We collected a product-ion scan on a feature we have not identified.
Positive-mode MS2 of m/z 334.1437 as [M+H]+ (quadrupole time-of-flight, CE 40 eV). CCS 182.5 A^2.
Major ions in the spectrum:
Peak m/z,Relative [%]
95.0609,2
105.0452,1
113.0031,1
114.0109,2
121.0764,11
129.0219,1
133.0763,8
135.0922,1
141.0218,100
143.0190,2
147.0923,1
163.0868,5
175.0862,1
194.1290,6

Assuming [M+H]+, what neutral mass results? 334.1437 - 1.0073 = 333.1364 Da.
Accurate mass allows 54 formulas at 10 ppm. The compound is C16H20ClN5O (+2.4 ppm, 9 rings plus double bonds).
Can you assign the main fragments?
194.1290 C10H16N3O+, loss of C6H5ClN2
163.0868 C9H11N2O+, loss of C7H10ClN3
141.0218 C6H6ClN2+, loss of C10H15N3O
133.0763 C8H9N2+, loss of C8H12ClN3O
121.0764 C7H9N2+, loss of C9H12ClN3O
Assign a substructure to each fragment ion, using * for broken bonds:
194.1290 *C1CCC(=O)N(C)C1c1cnn(C)c1
141.0218 *CNc1ccncc1Cl
The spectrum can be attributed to (5R,6S)-5-{[(3-chloropyridin-4-yl)amino]methyl}-1-methyl-6-(1-methyl-1H-pyrazol-4-yl)piperidin-2-one, C16H20ClN5O, CN1C(=O)CCC(CNc2ccncc2Cl)C1c1cnn(C)c1.
